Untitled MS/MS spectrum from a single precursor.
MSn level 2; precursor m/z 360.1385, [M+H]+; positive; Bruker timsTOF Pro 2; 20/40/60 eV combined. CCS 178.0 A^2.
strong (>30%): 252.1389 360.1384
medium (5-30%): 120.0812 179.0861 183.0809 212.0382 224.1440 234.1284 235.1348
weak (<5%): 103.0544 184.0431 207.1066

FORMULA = C18H21N3O3S
SMILES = Cc1cc(S(N)(=O)=O)cc(C(=O)N2CCCC2c2cccnc2)c1C
NAME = 3,4-dimethyl-5-[2-(pyridin-3-yl)pyrrolidine-1-carbonyl]benzene-1-sulfonamide
